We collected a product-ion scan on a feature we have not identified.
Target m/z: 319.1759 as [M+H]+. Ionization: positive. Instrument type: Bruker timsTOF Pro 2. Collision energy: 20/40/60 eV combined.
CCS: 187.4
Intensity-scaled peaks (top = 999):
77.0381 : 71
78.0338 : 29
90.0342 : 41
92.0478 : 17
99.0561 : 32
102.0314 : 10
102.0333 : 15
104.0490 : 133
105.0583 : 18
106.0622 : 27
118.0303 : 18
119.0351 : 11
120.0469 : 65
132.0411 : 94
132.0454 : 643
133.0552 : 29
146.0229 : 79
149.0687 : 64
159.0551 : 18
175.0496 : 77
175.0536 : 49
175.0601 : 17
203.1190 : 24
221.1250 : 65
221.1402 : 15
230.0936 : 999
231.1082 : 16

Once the [M+H]+ adduct is accounted for, M = 319.1759 - 1.0073 = 318.1686 Da.
Mass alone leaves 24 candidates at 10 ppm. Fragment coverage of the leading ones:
C10H23N8O2P +1.5 ppm, 65%
C16H22N4O3 -1.8 ppm, 91%
C9H19FN10O2 +3.1 ppm, 73%
C12H18N10O +6.7 ppm, 89%
C17H20F2N4 +9.5 ppm, 73%
Since C16H22N4O3 explains more fragment intensity than any rival, it was chosen (-1.8 ppm, RDBE 8).
Formulas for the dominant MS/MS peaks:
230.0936 C12H12N3O2+, loss of C4H11NO
175.0496 C9H7N2O2+, loss of C7H16N2O
132.0454 C8H6NO+, loss of C8H17N3O2
120.0469 C7H6NO+, loss of C9H17N3O2
104.0490 C7H6N+, loss of C9H17N3O3
90.0342 C6H4N+, loss of C10H19N3O3
77.0381 C6H5+, loss of C10H18N4O3; phenyl
Structural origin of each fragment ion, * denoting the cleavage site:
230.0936 *C(=O)c1ccc(NCc2nnc(CC)o2)cc1
175.0496 *Nc1ccc(C(=O)NC(*)CO)cc1
132.0454 *CNc1ccc(C(*)=O)cc1
104.0490 *CNc1ccc(*)cc1
Final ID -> C(CC)(CO)NC(=O)c1ccc(NCc2nnc(CC)o2)cc1 | C16H22N4O3
